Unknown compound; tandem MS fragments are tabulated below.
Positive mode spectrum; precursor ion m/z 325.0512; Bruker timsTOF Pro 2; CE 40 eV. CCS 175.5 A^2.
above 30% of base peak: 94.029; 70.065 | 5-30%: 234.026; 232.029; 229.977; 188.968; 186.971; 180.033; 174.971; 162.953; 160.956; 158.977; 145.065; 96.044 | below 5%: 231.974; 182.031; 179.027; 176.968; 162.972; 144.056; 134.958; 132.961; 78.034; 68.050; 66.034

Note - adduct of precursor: [M+H]+
neutral_monoisotopic_mass: 324.0432
Precursor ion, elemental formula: C15H15Cl2N2O2+
Base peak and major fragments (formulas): 186.971 C8H5Cl2O+; 160.956 C6H3Cl2O+; 158.977 C7H5Cl2+; 94.029 C5H4NO+; 70.065 C4H8N+
Deduce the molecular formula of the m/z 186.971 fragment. C8H5Cl2O+
Identify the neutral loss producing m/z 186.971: C7H10N2O
Key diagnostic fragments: 70.065 = pyrrolinium (proline/pyrrolidine immonium)
What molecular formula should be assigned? C15H14Cl2N2O2
Ring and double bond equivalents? 9
Please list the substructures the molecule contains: amide, benzene ring, pyrrolidine, aryl chloride
Inferred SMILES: O=C(c1ccc[nH]1)N1CCC(Oc2ccc(Cl)c(Cl)c2)C1
